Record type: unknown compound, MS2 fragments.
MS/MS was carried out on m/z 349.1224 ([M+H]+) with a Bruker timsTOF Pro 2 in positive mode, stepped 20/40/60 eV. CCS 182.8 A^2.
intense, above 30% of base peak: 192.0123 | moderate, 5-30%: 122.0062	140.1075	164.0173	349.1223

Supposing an [M+H]+ ion, M works out to 349.1224 - 1.0073 = 348.1151 Da.
93 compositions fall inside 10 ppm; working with C17H20N2O4S (+2.1 ppm; RDBE 9).
Interpretation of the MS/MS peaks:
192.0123 C9H6NO2S+, loss of C8H15NO2
164.0173 C8H6NOS+, loss of C9H15NO3
140.1075 C8H14NO+, loss of C9H7NO3S
122.0062 C6H4NS+, loss of C11H17NO4
These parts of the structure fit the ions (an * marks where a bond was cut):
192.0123 *C(=O)c1ccc2c(c1)NC(=O)CS2
164.0173 *c1ccc2c(c1)NC(=O)CS2
The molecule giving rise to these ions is O=C(O)CCC1CCCCN1C(=O)c1ccc2c(c1)NC(=O)CS2 (C17H20N2O4S).
